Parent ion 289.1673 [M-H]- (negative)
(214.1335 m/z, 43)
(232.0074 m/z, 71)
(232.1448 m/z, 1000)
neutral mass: 290.1743
formula: C15H22N4O2
fragments: 232.1448 C13H18N3O-, 214.1335 C13H16N3-
smiles: CNC(=O)NC(=O)CNc1ccccc1N1CCCCC1
name: 3-methyl-1-(2-{[2-(piperidin-1-yl)phenyl]amino}acetyl)urea
instrument: Bruker timsTOF Pro 2
collision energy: 20 eV
ccs: 173.5
